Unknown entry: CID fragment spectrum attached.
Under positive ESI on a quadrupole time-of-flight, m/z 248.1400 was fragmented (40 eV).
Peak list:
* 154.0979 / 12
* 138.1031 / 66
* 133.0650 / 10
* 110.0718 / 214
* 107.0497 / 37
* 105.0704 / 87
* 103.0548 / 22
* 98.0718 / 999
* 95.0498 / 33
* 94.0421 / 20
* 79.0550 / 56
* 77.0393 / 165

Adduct [M+H]+ -> M = 248.1400 - 1.0073 = 247.1327 Da
How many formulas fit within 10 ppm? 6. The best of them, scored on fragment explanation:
C10H18FN3O3 -2.0 ppm, 91%
C13H17N3O2 +2.6 ppm, 100%
C11H22NO3P -4.1 ppm, 81%
C12H22ClNO2 -4.8 ppm, 76%
C8H18ClN7 +6.1 ppm, 84%
The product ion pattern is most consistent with C13H17N3O2 (mass error +2.6 ppm, RDBE 7).
Fragment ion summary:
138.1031 C7H12N3+, loss of C6H6O2
110.0718 C5H8N3+, loss of C8H10O2
107.0497 C7H7O+, loss of C6H11N3O
105.0704 C8H9+, loss of C5H9N3O2
98.0718 C4H8N3+, loss of C9H10O2
79.0550 C6H7+, loss of C7H11N3O2
77.0393 C6H5+, loss of C7H13N3O2; phenyl
Q: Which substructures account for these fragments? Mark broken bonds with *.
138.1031 *CC(*)Cn1nc(C)nc1C
110.0718 *Cn1nc(C)nc1C
107.0497 *COc1ccccc1
98.0718 *n1nc(C)nc1C
This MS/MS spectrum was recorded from O(CC(O)Cn1nc(C)nc1C)c1ccccc1, which has the formula C13H17N3O2.
